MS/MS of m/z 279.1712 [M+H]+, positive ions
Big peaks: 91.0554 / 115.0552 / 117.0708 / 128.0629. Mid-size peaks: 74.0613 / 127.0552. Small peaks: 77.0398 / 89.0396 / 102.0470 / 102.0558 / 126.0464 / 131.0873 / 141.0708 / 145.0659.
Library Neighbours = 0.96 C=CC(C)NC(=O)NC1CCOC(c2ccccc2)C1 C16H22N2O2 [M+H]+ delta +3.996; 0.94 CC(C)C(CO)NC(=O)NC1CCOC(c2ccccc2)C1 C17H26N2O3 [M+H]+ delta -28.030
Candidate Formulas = C8H22N8OS (+0.7 ppm), C15H22N2O3 (+3.2 ppm), C9H23N6O2P (+6.9 ppm), C12H26N2O3S (-9.0 ppm); 14 CHNOPSFCl formulas within 10 ppm
Formula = C15H22N2O3
Smiles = CN(CCO)C(=O)NC1CCOC(c2ccccc2)C1
Instrument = Bruker timsTOF Pro 2
Collision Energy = 60 eV
Ccs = 167.3
